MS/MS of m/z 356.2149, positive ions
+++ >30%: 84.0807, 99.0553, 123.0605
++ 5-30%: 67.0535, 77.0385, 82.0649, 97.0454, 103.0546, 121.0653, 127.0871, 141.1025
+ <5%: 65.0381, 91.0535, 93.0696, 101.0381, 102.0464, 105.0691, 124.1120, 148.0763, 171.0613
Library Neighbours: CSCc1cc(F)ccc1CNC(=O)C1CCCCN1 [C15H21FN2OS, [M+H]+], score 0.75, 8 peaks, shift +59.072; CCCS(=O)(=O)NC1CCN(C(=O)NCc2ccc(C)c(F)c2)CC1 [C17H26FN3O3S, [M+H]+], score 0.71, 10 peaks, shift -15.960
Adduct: [M+H]+
Neutral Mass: 355.2071
Formula: C18H27F2N3O2
Smiles: Cc1ccc(OC(F)F)c(CNC(=O)N2CCC(NC(C)C)CC2)c1
Instrument: Bruker timsTOF Pro 2
Collision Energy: 60 eV
Ccs: 176.0
